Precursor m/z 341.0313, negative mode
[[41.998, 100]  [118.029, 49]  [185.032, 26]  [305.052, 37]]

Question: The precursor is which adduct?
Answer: [M+Cl]-
Question: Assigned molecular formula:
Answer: C15H9F3N2O2
Question: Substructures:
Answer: benzene ring, pyrimidine, trifluoromethyl
Question: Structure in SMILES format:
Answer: O=c1[nH]c2ccccc2c(=O)n1-c1cccc(C(F)(F)F)c1
Question: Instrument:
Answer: Orbitrap ID-X
Question: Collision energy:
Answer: NCE 60%
